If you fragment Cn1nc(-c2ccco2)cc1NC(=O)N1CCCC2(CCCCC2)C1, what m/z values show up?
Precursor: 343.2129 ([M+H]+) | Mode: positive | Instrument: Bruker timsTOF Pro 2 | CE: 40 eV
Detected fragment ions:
s, over 30%	162.0672, 190.0620
m, 5 to 30%	119.0613, 154.1600
w, up to 5%	81.0704, 95.0863, 121.0406, 180.1395
Ion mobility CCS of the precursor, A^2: 189.2
